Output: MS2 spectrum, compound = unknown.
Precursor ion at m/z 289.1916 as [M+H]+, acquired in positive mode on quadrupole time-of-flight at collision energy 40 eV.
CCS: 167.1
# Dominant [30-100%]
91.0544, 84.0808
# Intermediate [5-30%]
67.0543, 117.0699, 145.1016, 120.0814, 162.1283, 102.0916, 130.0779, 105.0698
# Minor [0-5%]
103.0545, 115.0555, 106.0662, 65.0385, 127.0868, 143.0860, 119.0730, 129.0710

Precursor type [M+H]+; M(neutral) = 289.1916 - 1.0073 = 288.1843 Da.
10 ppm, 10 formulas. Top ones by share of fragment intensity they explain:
C10H24N8S -0.5 ppm, 74%
C17H24N2O2 +1.9 ppm, 97%
C10H21FN8O +7.2 ppm, 92%
We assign C17H24N2O2, which fits the MS/MS peaks best (+1.9 ppm; RDBE = 7).
So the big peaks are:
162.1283 C11H16N+, loss of C6H9NO2
145.1016 C11H13+, loss of C6H12N2O2
130.0779 C10H10+, loss of C7H15N2O2
120.0814 C8H10N+, loss of C9H15NO2
117.0699 C9H9+, loss of C8H16N2O2
102.0916 C5H12NO+, loss of C12H13NO
91.0544 C7H7+, loss of C10H18N2O2; benzyl/tropylium
84.0808 C5H10N+, loss of C12H15NO2
67.0543 C5H7+, loss of C12H18N2O2
Portions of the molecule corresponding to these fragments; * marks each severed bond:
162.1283 *NC(Cc1ccccc1)C1CC1
145.1016 *C(Cc1ccccc1)C1CC1
120.0814 *NC(*)Cc1ccccc1
102.0916 *NCC1(O)CCC1
This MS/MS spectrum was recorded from O=C(NCC1(O)CCC1)NC(Cc1ccccc1)C1CC1, which has the formula C17H24N2O2.
